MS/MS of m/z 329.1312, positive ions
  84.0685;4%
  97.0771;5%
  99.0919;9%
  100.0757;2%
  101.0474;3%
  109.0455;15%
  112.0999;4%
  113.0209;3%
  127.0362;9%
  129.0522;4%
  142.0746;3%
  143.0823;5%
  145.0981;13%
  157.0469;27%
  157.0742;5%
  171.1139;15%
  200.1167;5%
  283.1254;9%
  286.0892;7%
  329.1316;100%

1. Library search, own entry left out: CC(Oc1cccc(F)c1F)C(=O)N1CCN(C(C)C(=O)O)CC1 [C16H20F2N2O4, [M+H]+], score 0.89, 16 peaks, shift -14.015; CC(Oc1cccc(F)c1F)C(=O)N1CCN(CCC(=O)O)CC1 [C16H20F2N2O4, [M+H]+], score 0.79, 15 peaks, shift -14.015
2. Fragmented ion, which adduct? [M+H]+
3. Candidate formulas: C16H22FO4P (-0.2 ppm), C15H18F2N2O4 (+1.4 ppm), C18H20N2O2S (-1.9 ppm), C10H22ClFN6OS (-2.8 ppm), C15H21FN2O3S (-5.4 ppm); 59 CHNOPSFCl formulas within 10 ppm
4. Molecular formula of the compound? C15H18F2N2O4
5. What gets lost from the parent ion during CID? CH2O2 (formic acid (or H2O + CO)) to 283.1254
6. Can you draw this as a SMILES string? c1ccc(OC(C)C(=O)N2CCN(CC(=O)O)CC2)c(F)c1F
7. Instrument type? Bruker timsTOF Pro 2
8. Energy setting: 20/40/60 eV combined
9. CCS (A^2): 175.5
